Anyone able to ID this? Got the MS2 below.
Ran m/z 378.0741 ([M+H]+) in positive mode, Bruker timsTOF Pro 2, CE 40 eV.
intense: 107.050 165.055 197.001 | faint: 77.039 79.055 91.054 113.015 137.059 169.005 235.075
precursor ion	C18H17ClNO6+
formula	C18H16ClNO6
groups	carboxylic acid, amide, benzene ring, aryl chloride
smiles	O=C(O)COc1cccc(CNC(=O)c2cc(Cl)c3c(c2)OCCO3)c1
